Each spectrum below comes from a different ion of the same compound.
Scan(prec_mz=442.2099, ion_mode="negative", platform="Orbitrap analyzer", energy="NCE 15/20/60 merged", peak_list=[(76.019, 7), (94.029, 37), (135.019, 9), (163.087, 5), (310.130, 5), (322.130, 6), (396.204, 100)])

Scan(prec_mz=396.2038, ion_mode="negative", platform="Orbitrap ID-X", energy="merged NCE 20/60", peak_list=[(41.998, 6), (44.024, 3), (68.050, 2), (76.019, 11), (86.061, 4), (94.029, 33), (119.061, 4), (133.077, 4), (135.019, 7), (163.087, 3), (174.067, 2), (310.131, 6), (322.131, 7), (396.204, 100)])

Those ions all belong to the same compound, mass 397.2117 from 442.2099 as [M+HCOO]-; 397.2111 from 396.2038 as [M-H]-.
{"formula": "C21H27N5O3", "fragments": "from the [M+HCOO]- precursor, 396.204 C21H26N5O3-; 322.130 C17H16N5O2-; 310.130 C16H16N5O2-; 163.087 C9H11N2O-; 76.019 C5H2N-", "smiles": "CC1CN(c2ccc(NC(=O)c3ccc(N4CCOCC4)nc3)cn2)CC(C)O1"}
